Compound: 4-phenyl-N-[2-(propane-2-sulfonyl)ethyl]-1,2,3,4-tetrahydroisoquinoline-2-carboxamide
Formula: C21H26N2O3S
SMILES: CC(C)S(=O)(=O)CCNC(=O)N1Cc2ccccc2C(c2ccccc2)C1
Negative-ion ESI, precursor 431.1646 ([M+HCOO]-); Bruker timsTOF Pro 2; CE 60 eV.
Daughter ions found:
63.9619	16
78.9853	100
80.0515	4
107.0179	8
121.0340	13
125.0733	5
179.0825	10
179.0867	18
191.0876	9
206.0991	7
208.1137	13
Collision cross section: 202.6
